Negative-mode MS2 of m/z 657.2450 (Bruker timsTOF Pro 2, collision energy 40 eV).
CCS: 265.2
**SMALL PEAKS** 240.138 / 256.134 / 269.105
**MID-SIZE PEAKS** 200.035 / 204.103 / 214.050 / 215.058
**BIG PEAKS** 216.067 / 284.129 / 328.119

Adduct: [2M-H]-
Neutral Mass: 329.1263
Formula: C18H19NO5
Fragments: 328.119 C18H18NO5-, 284.129 C17H18NO3-, 216.067 C12H10NO3-
Rdbe: 10
Smiles: O=C(NCc1ccc(C(=O)O)o1)c1cccc(OC2CCCC2)c1
